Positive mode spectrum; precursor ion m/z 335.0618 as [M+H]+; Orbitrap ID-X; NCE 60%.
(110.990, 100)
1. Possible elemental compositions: C16H15ClN2O2S (+0.7 ppm), C22H7FN2O (+0.8 ppm), C9H14F3N2O6P (+1.1 ppm), C14H8F6N2O (+1.3 ppm), C12H8F2N8S (-4.6 ppm); 53 CHNOPSFCl formulas within 5 ppm
2. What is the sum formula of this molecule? C16H15ClN2O2S
3. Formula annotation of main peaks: 110.990 C5H3OS+
4. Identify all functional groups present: amide; lactam; benzene ring; thiophene; aryl chloride
5. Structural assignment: O=C1CC(CNC(=O)c2cccs2)CN1c1ccc(Cl)cc1
